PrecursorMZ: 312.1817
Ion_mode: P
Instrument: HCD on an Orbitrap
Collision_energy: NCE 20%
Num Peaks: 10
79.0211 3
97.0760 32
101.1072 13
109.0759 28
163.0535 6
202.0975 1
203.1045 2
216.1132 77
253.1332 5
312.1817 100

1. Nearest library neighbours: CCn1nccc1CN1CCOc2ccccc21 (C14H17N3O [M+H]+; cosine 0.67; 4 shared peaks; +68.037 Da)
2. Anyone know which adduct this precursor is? [M+H]+
3. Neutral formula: C17H21N5O
4. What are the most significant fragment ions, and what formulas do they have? 216.1132 C12H14N3O+, 109.0759 C6H9N2+, 97.0760 C5H9N2+
5. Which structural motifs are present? methoxy; benzene ring; imidazole
6. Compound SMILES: CCn1ccnc1CNc1ncc(-c2ccc(OC)cc2)n1C
